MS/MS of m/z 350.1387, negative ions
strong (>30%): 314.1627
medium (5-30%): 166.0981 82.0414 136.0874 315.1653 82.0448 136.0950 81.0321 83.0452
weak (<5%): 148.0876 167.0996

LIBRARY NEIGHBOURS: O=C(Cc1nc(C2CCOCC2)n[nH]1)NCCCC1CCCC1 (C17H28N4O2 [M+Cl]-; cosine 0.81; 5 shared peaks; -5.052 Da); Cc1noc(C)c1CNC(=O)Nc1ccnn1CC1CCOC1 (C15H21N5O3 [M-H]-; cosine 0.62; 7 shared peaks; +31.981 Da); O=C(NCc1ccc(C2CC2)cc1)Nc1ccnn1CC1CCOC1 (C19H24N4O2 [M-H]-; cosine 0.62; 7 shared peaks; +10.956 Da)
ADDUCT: [M+Cl]-
FORMULA: C16H21N5O2
FRAGMENTS: 314.1627 C16H20N5O2-, 166.0981 C8H12N3O-, 82.0414 C3H4N3-
SMILES: CC(NC(=O)Nc1ccnn1CC1CCOC1)c1ccccn1
NAME: 3-{1-[(oxolan-3-yl)methyl]-1H-pyrazol-5-yl}-1-[1-(pyridin-2-yl)ethyl]urea
INSTRUMENT: Bruker timsTOF Pro 2
COLLISION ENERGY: stepped 20/40/60 eV
CCS: 184.6
